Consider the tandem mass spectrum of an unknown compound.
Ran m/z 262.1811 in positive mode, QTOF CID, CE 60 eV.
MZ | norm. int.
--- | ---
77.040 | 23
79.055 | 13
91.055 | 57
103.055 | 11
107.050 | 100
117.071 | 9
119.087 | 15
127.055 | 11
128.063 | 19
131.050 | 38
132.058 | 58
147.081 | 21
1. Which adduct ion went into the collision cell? [M+H]+
2. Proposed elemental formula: C16H23NO2
3. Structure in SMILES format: Oc1cccc2c1CCCC2NC1CCCCC1O
